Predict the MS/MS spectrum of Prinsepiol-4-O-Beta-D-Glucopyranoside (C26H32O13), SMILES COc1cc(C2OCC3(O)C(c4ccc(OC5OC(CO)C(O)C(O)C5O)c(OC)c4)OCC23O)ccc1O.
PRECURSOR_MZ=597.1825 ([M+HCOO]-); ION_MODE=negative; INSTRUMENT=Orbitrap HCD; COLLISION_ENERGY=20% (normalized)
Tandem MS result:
163.0401:3 = C9H7O3-
177.0554:2 = C10H9O3-
193.0502:20 = C10H9O4-
194.0578:3 = C10H10O4-
195.0657:86 = C10H11O4-
211.0600:4 = C10H11O5-
265.1467:3
389.1217:100 = C20H21O8-
